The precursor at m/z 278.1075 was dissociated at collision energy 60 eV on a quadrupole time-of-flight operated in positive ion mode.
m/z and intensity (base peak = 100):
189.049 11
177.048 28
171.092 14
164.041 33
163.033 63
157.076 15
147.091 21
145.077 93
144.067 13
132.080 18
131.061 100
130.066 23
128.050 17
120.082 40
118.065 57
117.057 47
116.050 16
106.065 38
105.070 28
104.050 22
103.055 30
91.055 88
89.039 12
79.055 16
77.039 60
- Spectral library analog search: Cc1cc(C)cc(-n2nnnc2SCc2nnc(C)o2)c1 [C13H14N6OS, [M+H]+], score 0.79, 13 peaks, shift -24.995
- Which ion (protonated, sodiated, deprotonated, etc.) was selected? [M+H]+
- Which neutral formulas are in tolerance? C7H18F2N3O4P (-0.3 ppm), C6H14F3N5O4 (+1.6 ppm), C12H15N5OS (+1.8 ppm), C14H16ClN3O (+7.3 ppm), C12H12FN5O2 (+9.8 ppm); 25 CHNOPSFCl formulas within 10 ppm
- Which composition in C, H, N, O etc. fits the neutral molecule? C12H15N5OS
- Which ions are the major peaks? 103.055 C8H7+, 91.055 C7H7+, 77.039 C6H5+
- Anyone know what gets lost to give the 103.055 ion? C4H9N5OS
- Canonical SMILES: CC(Sc1nnnn1-c1c(C)cccc1C)C(N)=O
- So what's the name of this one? 2-{[1-(2,6-dimethylphenyl)-1H-1,2,3,4-tetrazol-5-yl]sulfanyl}propanamide
